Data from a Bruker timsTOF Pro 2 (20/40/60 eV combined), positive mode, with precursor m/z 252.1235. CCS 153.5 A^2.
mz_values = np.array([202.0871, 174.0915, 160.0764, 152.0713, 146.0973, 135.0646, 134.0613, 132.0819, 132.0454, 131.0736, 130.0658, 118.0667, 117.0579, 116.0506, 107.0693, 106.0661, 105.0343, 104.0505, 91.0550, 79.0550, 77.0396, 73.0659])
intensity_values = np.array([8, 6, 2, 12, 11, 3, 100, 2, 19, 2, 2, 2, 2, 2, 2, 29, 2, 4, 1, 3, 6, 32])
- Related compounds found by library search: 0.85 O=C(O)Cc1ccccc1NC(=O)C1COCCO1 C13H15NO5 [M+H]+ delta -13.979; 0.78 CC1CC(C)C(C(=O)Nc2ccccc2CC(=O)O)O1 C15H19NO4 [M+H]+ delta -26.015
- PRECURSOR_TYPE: [M+H]+
- MONOISOTOPIC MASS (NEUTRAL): 251.1158
- Proposed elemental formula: C13H17NO4
- Peak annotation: 202.0871 C12H12NO2+, 174.0915 C11H12NO+, 152.0713 C8H10NO2+, 146.0973 C10H12N+, 134.0613 C8H8NO+, 132.0454 C8H6NO+, 106.0661 C7H8N+, 73.0659 C4H9O+
- Annotation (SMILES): CCC(OC)C(=O)Nc1ccccc1CC(=O)O
